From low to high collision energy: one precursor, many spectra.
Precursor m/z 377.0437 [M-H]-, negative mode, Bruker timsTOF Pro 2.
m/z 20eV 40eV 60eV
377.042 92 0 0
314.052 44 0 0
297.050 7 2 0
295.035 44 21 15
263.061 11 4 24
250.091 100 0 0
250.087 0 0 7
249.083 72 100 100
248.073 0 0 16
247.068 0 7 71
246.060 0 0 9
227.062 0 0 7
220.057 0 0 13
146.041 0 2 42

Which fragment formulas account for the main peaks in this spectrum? 314.052 C16H11FN2O2S-; 295.035 C16H8FN2OS-; 146.041 C9H5FN-. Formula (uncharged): C17H15FN2O3S2. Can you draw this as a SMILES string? c1cccc(NS(=O)(=O)c2ccc(F)c3ncccc23)c1CS(C)=O.
